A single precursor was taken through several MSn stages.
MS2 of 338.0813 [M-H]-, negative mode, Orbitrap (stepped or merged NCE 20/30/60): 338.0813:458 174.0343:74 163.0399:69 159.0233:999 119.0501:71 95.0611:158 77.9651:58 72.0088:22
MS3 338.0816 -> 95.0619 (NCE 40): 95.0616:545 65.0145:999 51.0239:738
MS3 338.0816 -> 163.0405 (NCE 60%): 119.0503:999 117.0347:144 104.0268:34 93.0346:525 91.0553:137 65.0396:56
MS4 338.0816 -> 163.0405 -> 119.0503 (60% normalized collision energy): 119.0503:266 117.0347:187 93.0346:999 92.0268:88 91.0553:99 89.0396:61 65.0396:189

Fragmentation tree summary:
C14H16N3O5S- -(C9H9NO5S)-> C5H7N2-
C14H16N3O5S- -(C5H9N3O2S)-> C9H7O3- -(CO2)-> C8H7O-
Which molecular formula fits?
C14H17N3O5S
Assigned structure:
Cc1c(S(=O)(=O)NC(Cc2ccc(O)cc2)C(=O)O)cnn1C
